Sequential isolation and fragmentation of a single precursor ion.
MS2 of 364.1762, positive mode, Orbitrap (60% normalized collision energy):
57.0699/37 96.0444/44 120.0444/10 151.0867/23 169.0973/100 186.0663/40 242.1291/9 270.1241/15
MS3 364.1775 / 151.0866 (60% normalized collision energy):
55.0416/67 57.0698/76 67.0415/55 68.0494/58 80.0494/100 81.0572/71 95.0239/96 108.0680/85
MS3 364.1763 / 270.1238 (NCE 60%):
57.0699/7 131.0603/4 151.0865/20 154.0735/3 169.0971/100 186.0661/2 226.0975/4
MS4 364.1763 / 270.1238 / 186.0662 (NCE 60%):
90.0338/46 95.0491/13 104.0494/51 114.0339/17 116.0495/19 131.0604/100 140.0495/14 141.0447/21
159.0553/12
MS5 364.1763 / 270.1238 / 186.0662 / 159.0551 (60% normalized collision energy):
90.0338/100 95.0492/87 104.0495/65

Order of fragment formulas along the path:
C20H22N5O2+, minus C12H11N3O gives C8H11N2O+
C20H22N5O2+, minus C5H6N2 gives C15H16N3O2+, minus C5H8O gives C10H8N3O+, minus CHN gives C9H7N2O+
{"adduct": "[M+H]+", "formula": "C20H21N5O2", "smiles": "CC(C)(C)c1cc(C(=O)Nc2cccc(C(=O)Nc3ccncc3)c2)n[nH]1"}
